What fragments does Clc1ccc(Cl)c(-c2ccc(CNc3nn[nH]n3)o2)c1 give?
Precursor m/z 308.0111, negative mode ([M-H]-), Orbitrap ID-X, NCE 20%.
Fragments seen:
# BIG PEAKS
264.993, 308.010 [C12H8Cl2N5O-]
# MID-SIZE PEAKS
83.023 [CHN5-]
# SMALL PEAKS
42.009, 224.987, 229.016
